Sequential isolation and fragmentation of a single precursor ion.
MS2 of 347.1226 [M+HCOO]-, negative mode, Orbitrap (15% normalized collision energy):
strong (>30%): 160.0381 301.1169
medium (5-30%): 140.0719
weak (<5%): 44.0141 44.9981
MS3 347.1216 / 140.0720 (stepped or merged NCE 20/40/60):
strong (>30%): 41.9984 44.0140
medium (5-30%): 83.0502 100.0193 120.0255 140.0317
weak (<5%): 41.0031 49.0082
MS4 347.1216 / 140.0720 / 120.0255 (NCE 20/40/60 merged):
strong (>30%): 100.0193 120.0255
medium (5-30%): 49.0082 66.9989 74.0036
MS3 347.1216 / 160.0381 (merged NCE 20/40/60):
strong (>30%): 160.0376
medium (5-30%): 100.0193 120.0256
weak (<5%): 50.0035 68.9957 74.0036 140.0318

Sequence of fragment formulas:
C15H18F3N2O4-, minus C8H8F3NO2 gives C7H10NO2-
C15H18F3N2O4-, minus C8H13NO4 gives C7H5F3N-
{"formula": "C14H17F3N2O2", "smiles": "c1ccc(NC(=O)NCCC(O)C2CC2)cc1C(F)(F)F"}
